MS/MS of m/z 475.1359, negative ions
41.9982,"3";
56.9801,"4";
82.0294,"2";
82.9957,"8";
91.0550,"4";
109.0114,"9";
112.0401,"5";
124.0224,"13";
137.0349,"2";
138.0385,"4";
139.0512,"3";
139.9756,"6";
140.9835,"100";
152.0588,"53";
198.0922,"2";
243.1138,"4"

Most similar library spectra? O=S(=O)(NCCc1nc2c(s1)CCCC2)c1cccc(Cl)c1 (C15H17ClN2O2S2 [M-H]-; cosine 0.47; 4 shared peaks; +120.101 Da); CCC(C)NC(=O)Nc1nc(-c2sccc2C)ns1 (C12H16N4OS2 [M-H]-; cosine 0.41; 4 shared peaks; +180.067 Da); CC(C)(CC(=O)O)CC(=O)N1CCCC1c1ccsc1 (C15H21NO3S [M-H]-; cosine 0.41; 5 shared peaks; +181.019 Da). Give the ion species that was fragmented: [M-H]-. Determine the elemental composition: C23H28N2O5S2. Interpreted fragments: 243.1138 C14H15N2O2-, 140.9835 C6H5S2-, 139.9756 C6H4S2-, 124.0224 C6H6NS-, 112.0401 C5H6NO2-, 109.0114 C6H5S-, 82.9957 C4H3S-, 56.9801 C2HS-. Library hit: Temocapril. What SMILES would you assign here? CCOC(=O)C(CCc1ccccc1)NC1CSC(c2cccs2)CN(CC(=O)O)C1=O. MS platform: Orbitrap ID-X. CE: 60% (normalized).
